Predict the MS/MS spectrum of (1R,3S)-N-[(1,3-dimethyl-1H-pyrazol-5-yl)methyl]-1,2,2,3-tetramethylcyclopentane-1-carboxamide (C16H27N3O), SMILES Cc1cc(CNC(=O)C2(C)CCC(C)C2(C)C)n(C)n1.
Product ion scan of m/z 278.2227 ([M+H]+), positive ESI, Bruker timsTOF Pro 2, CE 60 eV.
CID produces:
109.077 100 C6H9N2+
97.077 9 C5H9N2+
124.087 5 C6H10N3+
68.050 4 C4H6N+
69.070 3 C5H9+
82.065 2 C5H8N+
80.050 2 C5H6N+
Ion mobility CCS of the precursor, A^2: 171.9
